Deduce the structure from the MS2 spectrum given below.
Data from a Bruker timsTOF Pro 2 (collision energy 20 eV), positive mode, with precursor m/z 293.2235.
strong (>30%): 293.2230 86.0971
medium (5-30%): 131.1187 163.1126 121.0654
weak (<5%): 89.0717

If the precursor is [M+H]+, then M = 293.2235 - 1.0073 = 292.2162 Da.
Q: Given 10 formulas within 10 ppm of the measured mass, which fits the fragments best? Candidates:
C14H29FN2O3 0.0 ppm, 75%
C10H28N8S +1.6 ppm, 47%
C17H28N2O2 +3.9 ppm, 100%
C14H32N2O2S -7.6 ppm, 75%
C10H25FN8O +9.2 ppm, 90%
C17H28N2O2 was retained as the molecular formula: +3.9 ppm, RDBE 5, best fragment agreement.
My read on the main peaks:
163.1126 C11H15O+, loss of C6H14N2O
131.1187 C6H15N2O+, loss of C11H14O
121.0654 C8H9O+, loss of C9H20N2O
86.0971 C5H12N+, loss of C12H17NO2
Fragment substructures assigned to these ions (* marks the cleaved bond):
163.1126 *C(C)(C)Cc1ccccc1OC
131.1187 *NC(=O)CN(C)C(C)C
121.0654 *Cc1ccccc1OC
86.0971 *CN(C)C(C)C
Annotated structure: N-[1-(2-methoxyphenyl)-2-methylpropan-2-yl]-2-[methyl(propan-2-yl)amino]acetamide (C17H28N2O2), COc1ccccc1CC(C)(C)NC(=O)CN(C)C(C)C
